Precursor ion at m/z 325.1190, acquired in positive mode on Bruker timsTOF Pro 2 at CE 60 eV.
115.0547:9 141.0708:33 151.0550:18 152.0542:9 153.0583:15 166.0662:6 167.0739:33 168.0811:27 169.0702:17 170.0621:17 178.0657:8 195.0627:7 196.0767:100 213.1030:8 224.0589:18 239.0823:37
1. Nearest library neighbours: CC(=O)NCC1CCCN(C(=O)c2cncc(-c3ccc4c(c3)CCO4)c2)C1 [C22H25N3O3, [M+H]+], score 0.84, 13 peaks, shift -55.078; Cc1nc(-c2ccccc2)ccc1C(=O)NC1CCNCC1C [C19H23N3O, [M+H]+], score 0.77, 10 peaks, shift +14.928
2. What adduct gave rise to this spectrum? [M+H]+
3. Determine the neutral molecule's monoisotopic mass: 324.1110
4. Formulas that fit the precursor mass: C8H20ClF3N6S (+2.0 ppm), C7H19ClF2N6O4 (-2.2 ppm), C18H16N2O4 (+2.2 ppm), C16H21FN2S2 (-4.0 ppm), C13H25ClN2OS2 (+6.3 ppm); 62 CHNOPSFCl formulas within 10 ppm
5. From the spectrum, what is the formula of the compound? C18H16N2O4
6. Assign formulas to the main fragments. 239.0823 C14H11N2O2+, 196.0767 C13H10NO+, 167.0739 C12H9N+
7. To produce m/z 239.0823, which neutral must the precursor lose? C4H6O2
8. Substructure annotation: carboxylic acid; amide; benzene ring; pyridine
9. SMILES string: O=C(O)C1(C(=O)Nc2cccc(-c3ccc4c(c3)CCO4)n2)CC1
10. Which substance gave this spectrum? 1-{[6-(2,3-dihydro-1-benzofuran-5-yl)pyridin-2-yl]carbamoyl}cyclopropane-1-carboxylic acid
